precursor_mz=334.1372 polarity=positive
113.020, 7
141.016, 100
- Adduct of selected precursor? [M+H]+
- Neutral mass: 333.1289
- Candidate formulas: C9H24FN5O3S2 (-1.6 ppm), C17H17F2N3O2 (+3.1 ppm), C14H24ClN3O2S (+6.4 ppm); 52 CHNOPSFCl formulas within 10 ppm
- Which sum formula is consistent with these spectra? C17H17F2N3O2
- Fragment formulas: 141.016 C7H3F2O+, 113.020 C6H3F2+
- Contained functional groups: amide, benzene ring, piperidine, aryl fluoride
- Identity: 4-(3-cyclopropyl-1,2,4-oxadiazol-5-yl)-1-(2,4-difluorobenzoyl)piperidine
- Annotated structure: O=C(c1ccc(F)cc1F)N1CCC(c2nc(C3CC3)no2)CC1
- Which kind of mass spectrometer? Bruker timsTOF Pro 2
- CE: 40 eV
